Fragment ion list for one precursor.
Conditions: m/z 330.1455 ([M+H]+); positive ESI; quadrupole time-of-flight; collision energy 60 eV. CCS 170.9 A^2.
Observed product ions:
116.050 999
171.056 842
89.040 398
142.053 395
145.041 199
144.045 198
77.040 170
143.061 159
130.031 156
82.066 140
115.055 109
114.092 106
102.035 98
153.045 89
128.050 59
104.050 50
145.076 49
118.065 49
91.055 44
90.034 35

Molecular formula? C17H19N3O4
Identify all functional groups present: carboxylic acid, amide, methoxy, benzene ring, pyrrolidine, pyrazole
SMILES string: COCC1(C(=O)O)CCCN1C(=O)c1ccnn1-c1ccccc1
